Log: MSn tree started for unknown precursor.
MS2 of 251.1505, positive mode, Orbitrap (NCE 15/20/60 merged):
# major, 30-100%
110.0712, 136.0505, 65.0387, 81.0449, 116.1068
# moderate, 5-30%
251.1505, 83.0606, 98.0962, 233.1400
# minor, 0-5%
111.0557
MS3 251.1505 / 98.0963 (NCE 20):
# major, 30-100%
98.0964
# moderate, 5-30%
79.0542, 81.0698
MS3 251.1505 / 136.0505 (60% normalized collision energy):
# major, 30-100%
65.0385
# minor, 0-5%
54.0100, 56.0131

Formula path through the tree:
C12H19N4O2+, minus C6H7N3O2 gives C6H12N+
C12H19N4O2+, minus C6H13NO gives C6H6N3O+
Ionized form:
[M+H]+
Molecular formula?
C12H18N4O2
Compound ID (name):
3-[2-(1-hydroxycyclobutyl)ethyl]-1-[(pyridazin-3-yl)methyl]urea
Annotated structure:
O=C(NCCC1(O)CCC1)NCc1cccnn1
